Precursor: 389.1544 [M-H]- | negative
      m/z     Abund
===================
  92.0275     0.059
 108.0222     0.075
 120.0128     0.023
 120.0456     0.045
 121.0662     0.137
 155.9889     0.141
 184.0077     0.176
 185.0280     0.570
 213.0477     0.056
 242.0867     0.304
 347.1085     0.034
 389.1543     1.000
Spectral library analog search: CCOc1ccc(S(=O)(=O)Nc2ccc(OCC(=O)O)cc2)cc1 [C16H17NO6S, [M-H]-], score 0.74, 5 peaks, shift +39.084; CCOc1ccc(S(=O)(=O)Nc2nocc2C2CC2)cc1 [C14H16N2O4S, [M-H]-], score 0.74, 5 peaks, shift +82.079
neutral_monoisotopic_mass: 390.1613
Formula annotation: C20H26N2O4S
Single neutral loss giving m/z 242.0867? C9H9NO
SMILES: CCCN(CC(=O)Nc1ccccc1C)S(=O)(=O)c1ccc(OCC)cc1
Instrument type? Bruker timsTOF Pro 2
Which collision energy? stepped 20/40/60 eV
Collision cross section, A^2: 187.6
